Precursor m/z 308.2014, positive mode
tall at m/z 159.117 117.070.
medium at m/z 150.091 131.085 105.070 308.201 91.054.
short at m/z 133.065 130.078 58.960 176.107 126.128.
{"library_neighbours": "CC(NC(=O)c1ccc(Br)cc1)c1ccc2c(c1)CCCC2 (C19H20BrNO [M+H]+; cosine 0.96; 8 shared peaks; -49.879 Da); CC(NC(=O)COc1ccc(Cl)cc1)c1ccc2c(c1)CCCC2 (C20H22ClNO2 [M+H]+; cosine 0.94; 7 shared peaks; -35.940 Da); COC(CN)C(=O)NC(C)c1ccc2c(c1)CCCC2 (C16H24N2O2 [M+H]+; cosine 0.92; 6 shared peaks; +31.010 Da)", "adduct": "[M+H]+", "candidate_formulas": "C13H27ClFN5 (+0.7 ppm), C21H25NO (+1.7 ppm), C18H26FNO2 (-2.1 ppm), C13H29N3O3S (+3.8 ppm), C11H26FN7S (-4.3 ppm); 6 CHNOPSFCl formulas within 5 ppm", "formula": "C21H25NO", "fragments": "159.117 C12H15+, 150.091 C9H12NO+, 117.070 C9H9+", "name": "3-phenyl-N-[1-(5,6,7,8-tetrahydronaphthalen-2-yl)ethyl]propanamide", "smiles": "CC(NC(=O)CCc1ccccc1)c1ccc2c(c1)CCCC2", "instrument": "Orbitrap ID-X", "collision_energy": "stepped or merged NCE 15/20/60"}
